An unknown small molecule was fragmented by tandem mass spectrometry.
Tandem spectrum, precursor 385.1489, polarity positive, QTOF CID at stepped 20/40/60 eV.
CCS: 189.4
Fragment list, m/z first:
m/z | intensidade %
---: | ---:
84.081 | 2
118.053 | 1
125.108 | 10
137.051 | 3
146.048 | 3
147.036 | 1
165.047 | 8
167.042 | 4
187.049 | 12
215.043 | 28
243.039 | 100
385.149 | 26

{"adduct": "[M+H]+", "formula": "C17H19F3N4O3", "smiles": "CNC(=O)C1(C)CCN(C(=O)c2ccc3c(c2)[nH]c(=O)n3CC(F)(F)F)C1"}
